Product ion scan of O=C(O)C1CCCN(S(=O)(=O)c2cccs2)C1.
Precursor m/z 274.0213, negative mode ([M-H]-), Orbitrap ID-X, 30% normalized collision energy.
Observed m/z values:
64.9697  6%,
146.9575  15%,
161.9684  9%,
230.0309  100%
